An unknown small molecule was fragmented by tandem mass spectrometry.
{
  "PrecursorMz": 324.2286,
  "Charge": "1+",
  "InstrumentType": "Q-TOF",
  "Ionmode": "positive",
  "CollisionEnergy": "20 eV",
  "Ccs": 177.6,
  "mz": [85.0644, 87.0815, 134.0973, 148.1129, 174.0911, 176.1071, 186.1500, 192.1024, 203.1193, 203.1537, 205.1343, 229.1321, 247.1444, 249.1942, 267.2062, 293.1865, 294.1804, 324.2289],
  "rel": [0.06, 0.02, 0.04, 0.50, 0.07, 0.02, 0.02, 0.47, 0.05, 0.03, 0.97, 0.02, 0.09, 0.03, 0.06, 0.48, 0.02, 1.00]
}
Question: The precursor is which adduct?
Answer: [M+H]+
Question: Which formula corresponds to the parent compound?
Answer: C17H29N3O3
Question: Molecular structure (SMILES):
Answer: CCOCC(O)CN1CCCCC1c1ccc(C(=O)NC)n1C
Question: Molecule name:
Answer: 5-[1-(3-ethoxy-2-hydroxypropyl)piperidin-2-yl]-N,1-dimethyl-1H-pyrrole-2-carboxamide
